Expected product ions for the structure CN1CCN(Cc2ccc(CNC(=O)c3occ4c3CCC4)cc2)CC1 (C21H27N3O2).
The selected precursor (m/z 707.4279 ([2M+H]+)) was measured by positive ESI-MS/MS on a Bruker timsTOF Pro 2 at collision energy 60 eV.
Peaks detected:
109.065/7 [C7H9O+]|135.044/11 [C8H7O2+]|146.061/2 [C9H8NO+]|225.093/4 [C15H13O2+]|226.123/9 [C15H16NO+]
254.118/100 [C16H16NO2+]|354.219/25 [C21H28N3O2+]
CCS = 256.8
